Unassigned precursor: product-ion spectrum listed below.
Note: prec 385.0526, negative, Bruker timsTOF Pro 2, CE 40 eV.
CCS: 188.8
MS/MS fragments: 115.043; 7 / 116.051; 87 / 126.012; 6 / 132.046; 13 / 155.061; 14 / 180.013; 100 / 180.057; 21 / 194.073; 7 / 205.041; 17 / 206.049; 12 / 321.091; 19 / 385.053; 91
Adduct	[M-H]-
Formula	C18H15ClN4O2S
Smiles	c1cc(Cl)ccc1-n1nc(C)cc1NS(=O)(=O)c1cccc(CC#N)c1
Name	N-[1-(4-chlorophenyl)-3-methyl-1H-pyrazol-5-yl]-3-(cyanomethyl)benzene-1-sulfonamide
